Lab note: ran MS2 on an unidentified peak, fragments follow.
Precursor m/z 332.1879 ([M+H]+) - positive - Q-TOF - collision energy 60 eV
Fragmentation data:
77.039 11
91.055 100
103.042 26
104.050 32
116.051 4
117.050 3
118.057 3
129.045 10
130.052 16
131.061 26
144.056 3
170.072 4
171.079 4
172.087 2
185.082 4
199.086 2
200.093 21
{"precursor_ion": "C20H22N5+", "formula": "C20H21N5", "rdbe": "13", "smiles": "CCCC(Nc1nn2c(C)nnc2c2ccccc12)c1ccccc1"}
